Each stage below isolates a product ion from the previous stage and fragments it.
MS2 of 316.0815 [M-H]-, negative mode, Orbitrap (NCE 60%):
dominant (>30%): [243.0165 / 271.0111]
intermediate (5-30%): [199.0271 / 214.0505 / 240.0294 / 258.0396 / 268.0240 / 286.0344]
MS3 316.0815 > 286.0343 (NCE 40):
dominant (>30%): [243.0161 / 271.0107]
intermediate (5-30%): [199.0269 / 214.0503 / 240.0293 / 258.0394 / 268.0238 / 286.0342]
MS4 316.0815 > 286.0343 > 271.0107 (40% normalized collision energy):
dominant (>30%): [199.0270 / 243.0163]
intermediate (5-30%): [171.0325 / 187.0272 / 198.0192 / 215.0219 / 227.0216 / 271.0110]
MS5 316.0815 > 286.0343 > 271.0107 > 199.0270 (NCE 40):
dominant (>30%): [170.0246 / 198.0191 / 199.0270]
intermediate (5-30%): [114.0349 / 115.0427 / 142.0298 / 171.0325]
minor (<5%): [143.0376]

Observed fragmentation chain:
C16H14NO6- -(C2H6)-> C14H8NO6- -(CH3)-> C13H5NO6-
{"formula": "C16H15NO6", "class": "Quinolines and derivatives / Benzoquinolines", "np_class": "Alkaloids / Anthranilic acid alkaloids / Acridone alkaloids", "smiles": "COc1c(O)ccc2c(=O)c3c(O)cc(O)c(OC)c3n(C)c12", "name": "buxifoliadine-H", "main_family": "Rutaceae"}
